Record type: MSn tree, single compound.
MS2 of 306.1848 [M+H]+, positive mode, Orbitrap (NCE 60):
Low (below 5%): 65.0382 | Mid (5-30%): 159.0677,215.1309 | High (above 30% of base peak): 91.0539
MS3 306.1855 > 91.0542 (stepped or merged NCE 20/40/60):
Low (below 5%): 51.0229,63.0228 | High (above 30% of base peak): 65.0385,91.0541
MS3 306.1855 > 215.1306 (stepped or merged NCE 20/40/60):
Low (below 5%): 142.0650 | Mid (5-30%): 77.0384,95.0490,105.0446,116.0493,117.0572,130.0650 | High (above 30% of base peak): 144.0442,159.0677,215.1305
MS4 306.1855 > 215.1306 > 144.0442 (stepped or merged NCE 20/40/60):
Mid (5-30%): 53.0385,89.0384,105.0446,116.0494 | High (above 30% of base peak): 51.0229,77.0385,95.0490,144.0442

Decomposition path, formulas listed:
C21H24NO+ -(C14H17NO)-> C7H7+
C21H24NO+ -(C7H7)-> C14H17NO+ -(C5H11)-> C9H6NO+
Formula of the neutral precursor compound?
C21H23NO
Predicted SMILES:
CC1(C)CC(=O)C=C(N(Cc2ccccc2)c2ccccc2)C1
